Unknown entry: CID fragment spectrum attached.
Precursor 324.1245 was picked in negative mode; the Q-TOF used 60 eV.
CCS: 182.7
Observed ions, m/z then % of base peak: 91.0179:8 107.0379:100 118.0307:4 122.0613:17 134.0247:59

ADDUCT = [M-H]-
FORMULA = C19H19NO4
SMILES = C1CCC(C(=O)Nc2ccc(C(=O)O)c(OC)c2)c2ccccc21
NAME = 2-methoxy-4-(1,2,3,4-tetrahydronaphthalene-1-amido)benzoic acid
